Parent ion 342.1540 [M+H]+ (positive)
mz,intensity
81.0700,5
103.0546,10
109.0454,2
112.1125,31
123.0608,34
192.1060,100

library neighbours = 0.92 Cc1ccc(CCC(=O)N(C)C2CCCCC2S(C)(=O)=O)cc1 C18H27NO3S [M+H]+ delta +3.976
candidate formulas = C17H24FNO3S (+1.8 ppm), C14H29Cl2N3S (+2.3 ppm), C17H27NO2S2 (-4.7 ppm), C14H20FN5O4 (-9.4 ppm); 45 CHNOPSFCl formulas within 10 ppm
formula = C17H24FNO3S
precursor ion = C17H25FNO3S+
fragments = 192.1060 C8H18NO2S+, 123.0608 C8H8F+, 112.1125 C7H14N+
groups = amide, sulfone, benzene ring, aryl fluoride
smiles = CN(C(=O)CCc1cccc(F)c1)C1CCCCC1S(C)(=O)=O
instrument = Bruker timsTOF Pro 2
collision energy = 40 eV
ccs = 172.6
